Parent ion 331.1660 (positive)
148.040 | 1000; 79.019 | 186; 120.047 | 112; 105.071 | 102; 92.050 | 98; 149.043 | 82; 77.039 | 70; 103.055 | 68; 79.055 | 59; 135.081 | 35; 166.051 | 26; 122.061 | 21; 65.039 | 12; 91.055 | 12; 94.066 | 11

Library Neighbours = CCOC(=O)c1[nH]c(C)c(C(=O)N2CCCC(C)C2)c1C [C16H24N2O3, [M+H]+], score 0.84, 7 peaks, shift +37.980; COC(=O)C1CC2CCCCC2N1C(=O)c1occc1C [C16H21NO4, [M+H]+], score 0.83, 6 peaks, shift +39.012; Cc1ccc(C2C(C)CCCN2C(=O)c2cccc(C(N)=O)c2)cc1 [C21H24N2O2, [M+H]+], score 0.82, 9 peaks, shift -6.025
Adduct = [M+H]+
Candidate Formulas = C18H22N2O4 (+2.3 ppm), C13H23ClN6O2 (+4.9 ppm), C13H28F2N2OS2 (-7.2 ppm), C9H21F3N8S (+7.6 ppm); 48 CHNOPSFCl formulas within 10 ppm
Formula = C18H22N2O4
Fragments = 148.040 C8H6NO2+, 135.081 C9H11O+, 120.047 C7H6NO+, 105.071 C8H9+, 103.055 C8H7+, 92.050 C6H6N+, 79.055 C6H7+, 77.039 C6H5+
Groups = ester, amide, methoxy, benzene ring
Smiles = COC(=O)c1[nH]c(C)c(C(=O)NCCc2ccccc2OC)c1C
Name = methyl 4-{[2-(2-methoxyphenyl)ethyl]carbamoyl}-3,5-dimethyl-1H-pyrrole-2-carboxylate
Instrument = Bruker timsTOF Pro 2
Collision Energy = 60 eV
Ccs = 180.4
